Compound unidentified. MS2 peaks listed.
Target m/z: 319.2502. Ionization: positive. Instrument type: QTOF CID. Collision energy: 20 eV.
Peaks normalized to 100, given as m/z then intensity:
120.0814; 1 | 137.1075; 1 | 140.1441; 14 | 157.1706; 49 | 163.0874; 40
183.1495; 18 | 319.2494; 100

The [M+H]+ assignment implies a neutral mass of 319.2502 - 1.0073 = 318.2429 Da.
We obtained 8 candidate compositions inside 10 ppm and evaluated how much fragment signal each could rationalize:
C15H31FN4O2 -0.6 ppm, 65%
C16H35N2O2P -2.2 ppm, 65%
C18H30N4O +3.0 ppm, 99%
C15H34N4OS -7.6 ppm, 65%
C11H27FN10 +7.9 ppm, 52%
C18H30N4O was retained as the molecular formula: +3.0 ppm, RDBE 6, best fragment agreement.
Annotated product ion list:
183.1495 C10H19N2O+, loss of C8H12N2
163.0874 C9H11N2O+, loss of C9H20N2
157.1706 C9H21N2+, loss of C9H10N2O
140.1441 C9H18N+, loss of C9H13N3O
Fragment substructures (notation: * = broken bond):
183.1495 *C(=O)NCC1N(C)CCCC1(C)C
163.0874 *C(=O)NCc1cnc(C)cc1C
157.1706 *NCC1N(C)CCCC1(C)C
140.1441 *CC1N(C)CCCC1(C)C
Compound: Cc1cc(C)c(CNC(=O)NCC2N(C)CCCC2(C)C)cn1; Formula: C18H30N4O
